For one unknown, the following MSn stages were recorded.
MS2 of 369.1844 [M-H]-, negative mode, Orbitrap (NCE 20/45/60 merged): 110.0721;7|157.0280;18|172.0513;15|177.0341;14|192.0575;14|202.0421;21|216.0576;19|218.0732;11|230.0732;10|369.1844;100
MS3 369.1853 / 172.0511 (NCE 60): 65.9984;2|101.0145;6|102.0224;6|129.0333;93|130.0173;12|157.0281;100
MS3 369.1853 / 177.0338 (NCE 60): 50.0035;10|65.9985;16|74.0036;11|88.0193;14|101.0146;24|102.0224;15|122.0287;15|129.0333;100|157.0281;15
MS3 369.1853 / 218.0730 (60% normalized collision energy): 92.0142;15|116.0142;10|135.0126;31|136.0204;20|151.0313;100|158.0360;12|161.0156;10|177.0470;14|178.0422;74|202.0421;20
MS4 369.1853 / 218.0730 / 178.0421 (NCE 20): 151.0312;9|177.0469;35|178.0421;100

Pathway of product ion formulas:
C19H22FN6O-, minus C10H16FN3 gives C9H6N3O-
C19H22FN6O-, minus C8H13N3 gives C11H9FN3O-, minus C3H4 gives C8H5FN3O-
formula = C19H23FN6O
smiles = COc1ccc2c(NC3CCCN(c4cc(C)nn4C)C3)ncnc2c1F
